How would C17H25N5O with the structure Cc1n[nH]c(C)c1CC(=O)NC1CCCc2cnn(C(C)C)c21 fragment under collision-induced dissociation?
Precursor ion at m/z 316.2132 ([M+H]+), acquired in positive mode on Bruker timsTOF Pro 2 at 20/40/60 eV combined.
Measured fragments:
77.040=3
80.050=2 <C5H6N+>
81.045=2 <C4H5N2+>
94.066=13 <C6H8N+>
104.050=2 <C7H6N+>
109.077=23 <C6H9N2+>
121.077=100 <C7H9N2+>
137.072=3 <C7H9N2O+>
154.099=35 <C7H12N3O+>
163.124=16 <C10H15N2+>
274.167=15 <C14H20N5O+>
316.214=62 <C17H26N5O+>
CCS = 176.3
